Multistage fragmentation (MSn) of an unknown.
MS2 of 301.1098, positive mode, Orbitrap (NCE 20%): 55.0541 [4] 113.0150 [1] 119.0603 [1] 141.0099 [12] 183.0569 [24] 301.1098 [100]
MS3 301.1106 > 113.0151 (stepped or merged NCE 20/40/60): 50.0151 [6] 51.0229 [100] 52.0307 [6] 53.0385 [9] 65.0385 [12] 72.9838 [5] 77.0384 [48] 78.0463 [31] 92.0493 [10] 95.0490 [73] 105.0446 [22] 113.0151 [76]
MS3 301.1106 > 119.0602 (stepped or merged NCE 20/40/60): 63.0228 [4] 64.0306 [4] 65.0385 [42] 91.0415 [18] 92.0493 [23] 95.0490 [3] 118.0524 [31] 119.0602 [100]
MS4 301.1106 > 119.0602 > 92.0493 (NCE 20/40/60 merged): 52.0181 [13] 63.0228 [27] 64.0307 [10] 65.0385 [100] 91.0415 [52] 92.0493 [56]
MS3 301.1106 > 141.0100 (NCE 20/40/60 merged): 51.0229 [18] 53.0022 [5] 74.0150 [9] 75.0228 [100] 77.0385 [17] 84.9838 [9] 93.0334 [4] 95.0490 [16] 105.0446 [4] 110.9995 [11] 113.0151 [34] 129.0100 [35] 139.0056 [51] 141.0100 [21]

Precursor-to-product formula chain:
C17H18ClN2O+ -(C11H12N2O)-> C6H6Cl+
C17H18ClN2O+ -(C10H11ClO)-> C7H7N2+ -(CHN)-> C6H6N+
C17H18ClN2O+ -(C10H12N2)-> C7H6ClO+
- In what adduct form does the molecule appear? [M+H]+
- Suggest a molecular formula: C17H17ClN2O
- Structure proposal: C(CCCOc1ccc(Cl)cc1)n1cnc2ccccc21
